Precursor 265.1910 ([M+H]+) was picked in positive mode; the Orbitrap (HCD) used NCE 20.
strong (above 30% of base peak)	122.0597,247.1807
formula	C15H24N2O2
groups	amide, alcohol
smiles	Cc1ccc(C(=O)NCC2(O)CCCCCC2)n1C
